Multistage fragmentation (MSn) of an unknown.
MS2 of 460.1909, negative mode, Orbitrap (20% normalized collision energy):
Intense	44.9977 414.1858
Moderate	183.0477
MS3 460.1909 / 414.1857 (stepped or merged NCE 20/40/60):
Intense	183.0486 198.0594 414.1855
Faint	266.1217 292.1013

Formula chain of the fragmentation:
C23H30N3O5S-, minus CH2O2 gives C22H28N3O3S-
Question: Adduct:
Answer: [M+HCOO]-
Question: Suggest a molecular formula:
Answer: C22H29N3O3S
Question: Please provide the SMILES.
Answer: Cc1cc(C)c(S(=O)(=O)N2CCC(C(=O)NCc3ccc(C)nc3)CC2)c(C)c1
